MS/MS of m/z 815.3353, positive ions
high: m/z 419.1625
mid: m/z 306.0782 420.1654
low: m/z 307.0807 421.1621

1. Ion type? [2M+Na]+
2. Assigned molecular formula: C19H28N2O5S
3. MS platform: Bruker timsTOF Pro 2
4. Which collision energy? 20/40/60 eV combined
5. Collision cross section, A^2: 279.0
